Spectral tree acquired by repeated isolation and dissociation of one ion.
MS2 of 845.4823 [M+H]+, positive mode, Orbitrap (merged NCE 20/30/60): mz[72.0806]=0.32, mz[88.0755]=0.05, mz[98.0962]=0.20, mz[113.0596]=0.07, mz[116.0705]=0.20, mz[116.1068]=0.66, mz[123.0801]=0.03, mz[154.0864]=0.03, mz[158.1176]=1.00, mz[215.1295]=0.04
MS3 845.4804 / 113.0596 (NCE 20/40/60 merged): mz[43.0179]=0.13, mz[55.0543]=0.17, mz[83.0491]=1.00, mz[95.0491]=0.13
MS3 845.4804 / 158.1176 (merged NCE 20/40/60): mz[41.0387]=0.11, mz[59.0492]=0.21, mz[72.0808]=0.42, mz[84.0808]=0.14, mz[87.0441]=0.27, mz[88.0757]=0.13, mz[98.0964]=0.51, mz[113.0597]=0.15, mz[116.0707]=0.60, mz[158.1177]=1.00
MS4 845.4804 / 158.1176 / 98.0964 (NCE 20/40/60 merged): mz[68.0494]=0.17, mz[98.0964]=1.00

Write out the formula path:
C43H66FN6O10+, minus C37H57FN6O8 gives C6H9O2+
C43H66FN6O10+, minus C35H50FN5O8 gives C8H16NO2+, minus C2H4O2 gives C6H12N+
1. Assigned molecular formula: C43H65FN6O10
2. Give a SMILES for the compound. CCC1OC(=O)C(C)(F)C(=O)C(C)C(OC2OC(C)CC(N(C)C)C2O)C(C)(OC)CC(C)C(=O)C(C)C2N(CCCCn3cc(-c4cccc(N)c4)nn3)C(=O)OC12C
3. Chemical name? Solithromycin
